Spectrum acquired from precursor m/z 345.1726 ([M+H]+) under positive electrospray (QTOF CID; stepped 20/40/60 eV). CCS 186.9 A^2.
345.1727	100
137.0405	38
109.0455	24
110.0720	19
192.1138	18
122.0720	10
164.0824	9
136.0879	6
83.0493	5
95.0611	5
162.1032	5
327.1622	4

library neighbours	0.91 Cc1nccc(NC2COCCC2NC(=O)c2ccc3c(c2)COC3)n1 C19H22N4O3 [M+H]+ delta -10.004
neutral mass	344.1649
candidate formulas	C18H21FN4O2 (+1.4 ppm), C11H18F2N10O (+5.8 ppm), C15H25FN4O2S (-8.4 ppm), C16H20F4N4 (+8.5 ppm); 55 CHNOPSFCl formulas within 10 ppm
formula	C18H21FN4O2
precursor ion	C18H22FN4O2+
neutral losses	H2O (water) to 327.1622
diagnostic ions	109.0455 = fluorobenzyl
rdbe	10
groups	amide; benzene ring; pyrimidine; aryl fluoride
smiles	Cc1nccc(NC2COCCC2NC(=O)c2cccc(F)c2C)n1
